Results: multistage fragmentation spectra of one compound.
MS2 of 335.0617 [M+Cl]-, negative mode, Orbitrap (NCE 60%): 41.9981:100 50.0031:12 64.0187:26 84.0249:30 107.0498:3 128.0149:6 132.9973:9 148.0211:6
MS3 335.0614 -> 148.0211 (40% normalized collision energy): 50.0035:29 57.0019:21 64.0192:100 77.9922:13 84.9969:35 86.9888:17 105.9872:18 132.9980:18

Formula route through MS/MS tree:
C13H14ClF2N2O4- -(C8H10ClNO2)-> C5H4F2NO2-
1. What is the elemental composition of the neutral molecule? C13H14F2N2O4
2. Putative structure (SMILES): NC(=O)C(F)(F)C1(O)CN(C(=O)OCc2ccccc2)C1
